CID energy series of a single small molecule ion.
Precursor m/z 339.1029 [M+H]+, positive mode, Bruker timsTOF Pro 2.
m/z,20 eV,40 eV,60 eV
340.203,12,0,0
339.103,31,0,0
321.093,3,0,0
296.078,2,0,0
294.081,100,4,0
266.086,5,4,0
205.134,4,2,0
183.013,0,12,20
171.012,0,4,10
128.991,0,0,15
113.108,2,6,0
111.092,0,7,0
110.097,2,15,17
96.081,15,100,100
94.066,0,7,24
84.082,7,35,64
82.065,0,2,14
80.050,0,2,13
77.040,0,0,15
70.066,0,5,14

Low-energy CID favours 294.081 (C14H14ClFN3O+), whereas high-energy CID favours 96.081 (C6H10N+).
Which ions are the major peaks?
294.081 C14H14ClFN3O+; 183.013 C8H5ClFN2+; 128.991 C6H3ClF+; 110.097 C7H12N+; 96.081 C6H10N+; 84.082 C5H10N+; 82.065 C5H8N+; 70.066 C4H8N+
Formula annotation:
C15H16ClFN4O2
What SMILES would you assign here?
C1CCCN(Cc2nc(-c3cccc(Cl)c3F)no2)C(=O)C1N
What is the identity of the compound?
3-amino-1-{[3-(3-chloro-2-fluorophenyl)-1,2,4-oxadiazol-5-yl]methyl}azepan-2-one
